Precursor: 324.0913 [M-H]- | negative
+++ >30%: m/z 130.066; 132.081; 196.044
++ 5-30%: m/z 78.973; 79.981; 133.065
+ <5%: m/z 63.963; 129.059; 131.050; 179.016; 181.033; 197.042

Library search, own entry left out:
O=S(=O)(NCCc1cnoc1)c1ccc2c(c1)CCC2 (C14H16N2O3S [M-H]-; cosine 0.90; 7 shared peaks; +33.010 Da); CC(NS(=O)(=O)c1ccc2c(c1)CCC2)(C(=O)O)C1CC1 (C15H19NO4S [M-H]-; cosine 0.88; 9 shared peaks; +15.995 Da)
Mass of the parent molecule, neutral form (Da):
325.0984
Which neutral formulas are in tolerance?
C15H19NO5S (+0.6 ppm), C14H17FN3O3P (-1.8 ppm), C10H20ClF4N3S (-5.2 ppm), C11H15N7O3S (+8.8 ppm); 58 CHNOPSFCl formulas within 10 ppm
Suggest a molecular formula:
C15H19NO5S
Elemental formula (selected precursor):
C15H18NO5S-
Label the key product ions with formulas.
196.044 C9H10NO2S-, 79.981 H2NO2S-, 78.973 HNO2S-
What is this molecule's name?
1-(2,3-dihydro-1H-indene-5-sulfonyl)-3-hydroxypiperidine-3-carboxylic acid
Proposed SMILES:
O=C(O)C1(O)CCCN(S(=O)(=O)c2ccc3c(c2)CCC3)C1
Instrument:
Bruker timsTOF Pro 2
Energy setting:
60 eV
CCS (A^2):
173.8
